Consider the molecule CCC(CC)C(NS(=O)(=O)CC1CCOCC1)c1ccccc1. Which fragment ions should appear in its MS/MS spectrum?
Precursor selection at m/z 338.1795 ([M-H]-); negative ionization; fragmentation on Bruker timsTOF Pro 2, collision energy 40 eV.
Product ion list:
strong (>30%): 163.0436 [C6H11O3S-]
medium (5-30%): 63.9634 [O2S-] 64.9711 [HO2S-] 168.0129 [C7H6NO2S-]
Collision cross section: 183.1
